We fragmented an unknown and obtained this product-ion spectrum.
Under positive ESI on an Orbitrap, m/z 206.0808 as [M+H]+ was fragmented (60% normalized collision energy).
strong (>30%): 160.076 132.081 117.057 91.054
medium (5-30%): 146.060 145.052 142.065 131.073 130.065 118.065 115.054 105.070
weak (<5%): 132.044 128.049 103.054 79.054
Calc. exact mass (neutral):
205.0739
Proposed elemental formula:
C11H11NO3
Report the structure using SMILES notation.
CN1C(=O)CC(C(=O)O)c2ccccc21
